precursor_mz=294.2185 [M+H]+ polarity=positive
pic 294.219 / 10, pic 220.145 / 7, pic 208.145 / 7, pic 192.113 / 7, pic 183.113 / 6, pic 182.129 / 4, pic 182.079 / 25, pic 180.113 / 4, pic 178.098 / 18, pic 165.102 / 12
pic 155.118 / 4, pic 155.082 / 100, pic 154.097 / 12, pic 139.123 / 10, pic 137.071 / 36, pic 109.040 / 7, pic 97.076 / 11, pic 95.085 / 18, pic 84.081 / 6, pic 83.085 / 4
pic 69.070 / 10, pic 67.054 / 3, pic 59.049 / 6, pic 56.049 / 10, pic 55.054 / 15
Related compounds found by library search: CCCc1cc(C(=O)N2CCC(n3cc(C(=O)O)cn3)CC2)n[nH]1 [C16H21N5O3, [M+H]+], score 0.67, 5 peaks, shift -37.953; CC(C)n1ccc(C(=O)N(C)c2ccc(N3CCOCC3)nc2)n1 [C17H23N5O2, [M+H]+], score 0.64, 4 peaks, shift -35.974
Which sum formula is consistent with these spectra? C16H27N3O2
Interpreted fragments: 178.098 C9H12N3O+, 165.102 C9H13N2O+, 154.097 C7H12N3O+, 137.071 C7H9N2O+, 97.076 C5H9N2+, 95.085 C7H11+, 69.070 C5H9+, 55.054 C4H7+
Functional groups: amide; pyrazole
Best-matching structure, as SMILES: c1(C(C)C)cc(C(=O)NC2CCOC(C)(C)C2)n(CC)n1
Which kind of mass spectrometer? Orbitrap ID-X
CE: 45% (normalized)
